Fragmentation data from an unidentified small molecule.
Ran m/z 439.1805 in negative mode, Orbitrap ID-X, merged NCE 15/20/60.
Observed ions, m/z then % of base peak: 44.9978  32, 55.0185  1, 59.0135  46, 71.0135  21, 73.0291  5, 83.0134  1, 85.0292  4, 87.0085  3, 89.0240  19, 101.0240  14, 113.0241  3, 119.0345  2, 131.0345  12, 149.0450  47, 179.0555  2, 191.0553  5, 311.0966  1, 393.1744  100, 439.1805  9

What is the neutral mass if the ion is [M+HCOO]-? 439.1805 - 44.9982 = 394.1823 Da.
49 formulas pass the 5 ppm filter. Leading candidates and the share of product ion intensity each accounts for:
C18H31FO6S -0.6 ppm, 100%
C14H22N10O4 -0.6 ppm, 100%
C16H25F3N4O4 -1.3 ppm, 100%
C11H23FN10O5 -3.5 ppm, 100%
C17H30O10 -4.1 ppm, 100%
Parsimony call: C17H30O10 (-4.1 ppm, RDBE 3) beats C14H22N10O4, which covers the fragments equally but needs more heteroatom kinds.
Annotated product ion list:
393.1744 C17H29O10-, loss of formic acid from the adduct (CH2O2)
149.0450 C5H9O5-, loss of C13H22O7
131.0345 C5H7O4-, loss of C13H24O8
101.0240 C4H5O3-, loss of C14H26O9
89.0240 C3H5O3-, loss of C15H26O9
73.0291 C3H5O2-, loss of C15H26O10
71.0135 C3H3O2-, loss of C15H28O10
59.0135 C2H3O2-, loss of C16H28O10; acetate or sugar cross-ring ion
44.9978 CHO2-, loss of C17H30O10
Class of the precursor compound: Fatty Acyls / Fatty acyl glycosides
The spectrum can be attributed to (Z)-3-Hexenylvicianoside, C17H30O10, CCC=CCCOC1OC(COC2OCC(O)C(O)C2O)C(O)C(O)C1O.
